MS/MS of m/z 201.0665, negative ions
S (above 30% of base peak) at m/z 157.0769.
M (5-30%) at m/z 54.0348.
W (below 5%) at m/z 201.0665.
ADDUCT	[M-H]-
CANDIDATE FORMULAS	C8H14ClF3 (+0.8 ppm), C6H11ClN6 (+2.0 ppm), C11H10N2O2 (-2.2 ppm), C6H10F4N2O (+4.2 ppm)
FORMULA	C11H10N2O2
FRAGMENTS	157.0769 C10H9N2-
SMILES	c1(C)c(-c2ccccc2)n[nH]c1C(=O)O
NAME	4-methyl-3-phenyl-1H-pyrazole-5-carboxylic acid
INSTRUMENT	Orbitrap ID-X
COLLISION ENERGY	NCE 20%
